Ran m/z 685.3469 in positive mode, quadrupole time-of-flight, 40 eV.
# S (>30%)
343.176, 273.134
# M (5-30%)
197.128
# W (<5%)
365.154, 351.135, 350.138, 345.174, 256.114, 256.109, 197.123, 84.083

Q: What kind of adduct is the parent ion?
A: [2M+H]+
Q: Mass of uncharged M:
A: 342.1692
Q: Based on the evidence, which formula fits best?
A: C18H22N4O3
Q: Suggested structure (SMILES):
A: CC(C)C(=O)NC1CCCN(C(=O)C(=O)Nc2cccc(C#N)c2)C1
